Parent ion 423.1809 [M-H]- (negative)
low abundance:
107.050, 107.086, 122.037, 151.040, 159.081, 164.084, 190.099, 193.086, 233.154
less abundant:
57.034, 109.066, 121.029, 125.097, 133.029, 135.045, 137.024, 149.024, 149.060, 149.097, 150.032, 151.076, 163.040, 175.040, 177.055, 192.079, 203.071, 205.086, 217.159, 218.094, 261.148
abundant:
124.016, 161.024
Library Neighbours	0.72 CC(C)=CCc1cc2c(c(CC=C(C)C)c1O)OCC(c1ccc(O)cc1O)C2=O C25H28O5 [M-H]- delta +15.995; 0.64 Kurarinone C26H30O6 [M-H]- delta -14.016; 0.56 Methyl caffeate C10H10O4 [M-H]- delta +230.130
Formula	C25H28O6
Fragments	161.024 C9H5O3-, 149.024 C8H5O3-, 133.029 C8H5O2-
Rdbe	12
Class	Isoflavonoids / Isoflavans
Np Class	Shikimates and Phenylpropanoids / Isoflavonoids / Isoflavanones
Groups	ketone; phenol; benzene ring; prenyl
Name	Orientanol E
Smiles	CC(C)=CCc1c(O)c(CC=C(C)C)c2c(c1O)C(=O)C(c1ccc(O)cc1O)CO2
Instrument	Orbitrap ID-X
Collision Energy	60% (normalized)
